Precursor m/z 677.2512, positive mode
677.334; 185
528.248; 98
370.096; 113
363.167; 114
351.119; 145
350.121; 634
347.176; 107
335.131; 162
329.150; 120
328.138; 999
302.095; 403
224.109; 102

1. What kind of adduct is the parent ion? [2M+Na]+
2. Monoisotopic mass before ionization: 327.1304
3. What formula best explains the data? C16H22FNO3S
4. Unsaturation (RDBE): 6
5. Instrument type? Bruker timsTOF Pro 2
6. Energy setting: 20/40/60 eV combined
7. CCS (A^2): 240.7
